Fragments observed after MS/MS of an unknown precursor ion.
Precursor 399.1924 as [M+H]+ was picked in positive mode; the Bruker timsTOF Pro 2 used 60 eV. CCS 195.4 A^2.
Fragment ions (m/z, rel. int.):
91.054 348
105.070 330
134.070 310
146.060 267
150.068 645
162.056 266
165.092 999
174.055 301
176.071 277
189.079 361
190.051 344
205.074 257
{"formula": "C22H26N2O5", "smiles": "COc1cc2c(cc1OC)CN(C(=O)NCCc1ccc3c(c1)OCCO3)CC2"}
